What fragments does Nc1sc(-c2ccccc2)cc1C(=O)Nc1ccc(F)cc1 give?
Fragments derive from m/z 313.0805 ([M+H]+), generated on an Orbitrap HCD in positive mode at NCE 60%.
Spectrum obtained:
Strong (above 30% of base peak): 95.9901 [C4H2NS+], 130.0650, 140.0494, 147.0262, 174.0371 [C10H8NS+], 202.0320 [C11H8NOS+] | Medium (5-30%): 173.0295 [C10H7NS+] | Weak (below 5%): 116.0494
